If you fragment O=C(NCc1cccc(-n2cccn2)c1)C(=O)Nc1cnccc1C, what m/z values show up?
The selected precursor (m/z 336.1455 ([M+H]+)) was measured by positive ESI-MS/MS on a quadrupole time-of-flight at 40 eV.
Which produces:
107.0607 / 7, 135.0557 / 100, 157.0765 / 16
CCS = 172.3
